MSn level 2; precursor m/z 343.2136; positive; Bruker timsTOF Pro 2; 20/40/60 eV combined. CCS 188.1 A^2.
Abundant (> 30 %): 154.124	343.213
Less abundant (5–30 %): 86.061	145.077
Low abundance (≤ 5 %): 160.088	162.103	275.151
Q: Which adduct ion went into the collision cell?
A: [M+H]+
Q: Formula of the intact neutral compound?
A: C19H26N4O2
Q: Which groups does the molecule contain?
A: amide; tertiary amine; benzene ring; morpholine; imidazole
Q: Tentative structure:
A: N1(CC2CCC2)CCOCC1C(=O)NCc1nc2cc(C)ccc2[nH]1
